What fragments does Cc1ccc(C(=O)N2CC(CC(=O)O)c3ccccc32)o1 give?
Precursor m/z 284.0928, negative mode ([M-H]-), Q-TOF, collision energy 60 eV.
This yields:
116.0510 100
81.0348 98
130.0661 71
131.0374 23
142.0667 23
80.0272 14
158.0612 10
144.0461 9
129.0590 8
140.0504 4
184.0394 3
107.0142 2
CCS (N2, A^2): 172.3
